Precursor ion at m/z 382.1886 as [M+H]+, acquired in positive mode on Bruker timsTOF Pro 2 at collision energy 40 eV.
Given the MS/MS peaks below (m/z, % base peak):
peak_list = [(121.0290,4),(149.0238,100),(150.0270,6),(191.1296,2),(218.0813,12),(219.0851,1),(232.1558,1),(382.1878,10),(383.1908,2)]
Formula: C20H23N5O3
Precursor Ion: C20H24N5O3+
Fragments: 218.0813 C12H12NO3+, 149.0238 C8H5O3+, 121.0290 C7H5O2+
Groups: amide, benzene ring, piperazine, pyrimidine
Smiles: Nc1nc2c(c(N3CCN(C(=O)c4ccc5c(c4)OCO5)CC3)n1)CCCC2
